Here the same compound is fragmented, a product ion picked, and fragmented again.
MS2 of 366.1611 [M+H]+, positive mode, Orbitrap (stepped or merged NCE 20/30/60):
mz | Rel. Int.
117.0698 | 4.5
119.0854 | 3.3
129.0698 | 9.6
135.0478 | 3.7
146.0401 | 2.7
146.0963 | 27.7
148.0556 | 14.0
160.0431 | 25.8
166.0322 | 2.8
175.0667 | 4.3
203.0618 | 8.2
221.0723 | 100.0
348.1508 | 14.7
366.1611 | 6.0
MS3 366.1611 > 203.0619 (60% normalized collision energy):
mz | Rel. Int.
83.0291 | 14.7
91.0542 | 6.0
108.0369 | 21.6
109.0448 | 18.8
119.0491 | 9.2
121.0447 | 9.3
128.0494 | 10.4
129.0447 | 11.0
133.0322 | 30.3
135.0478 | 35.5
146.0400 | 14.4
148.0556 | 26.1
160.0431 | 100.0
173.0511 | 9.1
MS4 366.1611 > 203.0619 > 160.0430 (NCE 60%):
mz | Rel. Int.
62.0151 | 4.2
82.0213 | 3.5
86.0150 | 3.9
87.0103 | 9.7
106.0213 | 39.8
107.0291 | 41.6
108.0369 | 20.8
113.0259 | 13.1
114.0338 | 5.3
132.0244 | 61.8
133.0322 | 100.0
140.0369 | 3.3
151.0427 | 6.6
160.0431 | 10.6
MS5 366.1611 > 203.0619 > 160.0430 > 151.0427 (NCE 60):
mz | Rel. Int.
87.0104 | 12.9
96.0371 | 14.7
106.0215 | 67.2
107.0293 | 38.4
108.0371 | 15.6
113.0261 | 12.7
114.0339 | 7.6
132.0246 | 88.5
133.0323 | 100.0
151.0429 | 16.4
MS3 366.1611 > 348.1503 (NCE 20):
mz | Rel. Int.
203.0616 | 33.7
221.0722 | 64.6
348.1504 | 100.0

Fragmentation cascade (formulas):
C21H21FN3O2+ -(C10H13NO)-> C11H8FN2O+ -(C2H3O)-> C9H5FN2+
C21H21FN3O2+ -(H2O)-> C21H19FN3O+
- So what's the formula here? C21H20FN3O2
- Report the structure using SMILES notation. Cc1cc(F)ccc1-n1ccc(C(=O)N2CCc3ccccc3C2CO)n1
